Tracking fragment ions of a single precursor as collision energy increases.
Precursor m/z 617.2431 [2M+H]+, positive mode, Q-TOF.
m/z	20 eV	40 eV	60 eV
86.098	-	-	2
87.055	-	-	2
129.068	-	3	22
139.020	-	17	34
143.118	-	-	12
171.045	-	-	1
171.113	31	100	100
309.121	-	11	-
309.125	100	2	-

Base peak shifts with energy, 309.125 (C15H18FN2O4+) first, then 171.113 (C8H15N2O2+) at the top of the ramp.
{"fragments": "309.125 C15H18FN2O4+, 171.113 C8H15N2O2+, 143.118 C7H15N2O+", "formula": "C15H17FN2O4", "smiles": "CCCN(C(=O)c1c(O)cccc1F)C1CC(=O)N(C)C1=O"}
